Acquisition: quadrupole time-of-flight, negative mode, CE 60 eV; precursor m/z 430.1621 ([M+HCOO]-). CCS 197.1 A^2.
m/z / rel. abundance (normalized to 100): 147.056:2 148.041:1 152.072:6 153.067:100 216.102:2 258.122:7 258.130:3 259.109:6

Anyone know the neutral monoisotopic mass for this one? 385.1638
Best-matching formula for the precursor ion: C21H24N3O7-
Give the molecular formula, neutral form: C20H23N3O5
Groups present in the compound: amide, benzene ring, piperidine, furan
Candidate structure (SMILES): NC(=O)COc1cccc(CNC(=O)C2CCCCN2C(=O)c2ccco2)c1
Best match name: N-{[3-(carbamoylmethoxy)phenyl]methyl}-1-(furan-2-carbonyl)piperidine-2-carboxamide
